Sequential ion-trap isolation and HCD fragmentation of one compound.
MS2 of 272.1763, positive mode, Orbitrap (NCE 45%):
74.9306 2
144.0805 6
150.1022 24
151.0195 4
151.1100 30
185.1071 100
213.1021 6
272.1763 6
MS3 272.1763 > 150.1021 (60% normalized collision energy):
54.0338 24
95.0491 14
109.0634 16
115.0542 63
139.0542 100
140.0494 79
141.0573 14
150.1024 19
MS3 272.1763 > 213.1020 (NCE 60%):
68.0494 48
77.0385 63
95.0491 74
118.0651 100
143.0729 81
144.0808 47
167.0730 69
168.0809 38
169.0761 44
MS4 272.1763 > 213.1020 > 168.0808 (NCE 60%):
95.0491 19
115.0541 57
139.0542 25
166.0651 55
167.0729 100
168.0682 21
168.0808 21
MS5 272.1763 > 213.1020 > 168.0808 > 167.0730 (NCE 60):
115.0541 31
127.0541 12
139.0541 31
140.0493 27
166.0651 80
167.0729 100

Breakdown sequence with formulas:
C16H22N3O+ -(C8H10O)-> C8H12N3+
C16H22N3O+ -(C3H9N)-> C13H13N2O+ -(CH3NO)-> C12H10N+ -(H)-> C12H9N+
Q: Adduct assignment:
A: [M+H]+
Q: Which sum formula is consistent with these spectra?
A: C16H21N3O
Q: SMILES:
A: Cc1nn(-c2ccccc2)c(C)c1CC(=O)NC(C)C
